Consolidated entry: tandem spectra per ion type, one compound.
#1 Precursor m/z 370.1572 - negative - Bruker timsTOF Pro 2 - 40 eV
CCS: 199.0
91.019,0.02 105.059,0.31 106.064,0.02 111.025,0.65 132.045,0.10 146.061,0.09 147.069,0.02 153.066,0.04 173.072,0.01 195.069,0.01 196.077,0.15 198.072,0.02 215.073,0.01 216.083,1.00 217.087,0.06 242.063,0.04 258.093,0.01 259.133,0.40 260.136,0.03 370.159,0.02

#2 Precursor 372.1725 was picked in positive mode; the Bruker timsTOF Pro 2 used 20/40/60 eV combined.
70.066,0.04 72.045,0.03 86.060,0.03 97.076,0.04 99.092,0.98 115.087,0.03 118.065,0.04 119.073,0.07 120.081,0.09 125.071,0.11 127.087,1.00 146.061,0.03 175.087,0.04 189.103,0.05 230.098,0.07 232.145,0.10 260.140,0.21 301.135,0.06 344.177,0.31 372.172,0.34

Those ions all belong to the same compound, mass 371.1645 from 370.1572 as [M-H]-, 371.1652 from 372.1725 as [M+H]+.
Which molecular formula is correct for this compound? C20H22FN3O3. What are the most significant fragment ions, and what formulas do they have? from the [M-H]- precursor, 216.083 C13H11FNO-, 196.077 C13H10NO-, 146.061 C9H8NO-, 132.045 C8H6NO-, 111.025 C6H4FO-. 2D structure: C(C(=O)Nc1cccc(COc2cccc(F)c2)c1)N1CCN(C)C(=O)C1. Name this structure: N-{3-[(3-fluorophenoxy)methyl]phenyl}-2-(4-methyl-3-oxopiperazin-1-yl)acetamide.
